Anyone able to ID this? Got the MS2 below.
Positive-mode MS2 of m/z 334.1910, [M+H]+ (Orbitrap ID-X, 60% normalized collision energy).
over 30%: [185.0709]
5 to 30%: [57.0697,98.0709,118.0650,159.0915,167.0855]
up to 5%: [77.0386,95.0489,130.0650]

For [M+H]+ the neutral molecule weighs 334.1910 - 1.0073 = 333.1837.
Even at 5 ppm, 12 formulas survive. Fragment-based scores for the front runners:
C21H23N3O -1.2 ppm, 100%
C18H24FN3O2 -4.6 ppm, 100%
C9H26F2N7O2P -4.9 ppm, 77%
Parsimony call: C21H23N3O (-1.2 ppm, RDBE 12) beats C18H24FN3O2, which covers the fragments equally but needs more heteroatom kinds.
How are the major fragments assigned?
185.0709 C11H9N2O+, loss of C10H15N
159.0915 C10H11N2+, loss of C11H13NO
98.0709 C4H8N3+, loss of C17H16O
57.0697 C4H9+, loss of C17H15N3O; butyl cation
Putative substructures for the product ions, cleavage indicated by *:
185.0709 *C(=O)c1cnn(-c2ccccc2)c1C
159.0915 *c1cnn(-c2ccccc2)c1C
57.0697 *C(C)(C)C
What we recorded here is N-(4-tert-butylphenyl)-5-methyl-1-phenylpyrazole-4-carboxamide, with formula C21H23N3O and SMILES Cc1c(C(=O)Nc2ccc(C(C)(C)C)cc2)cnn1-c1ccccc1.
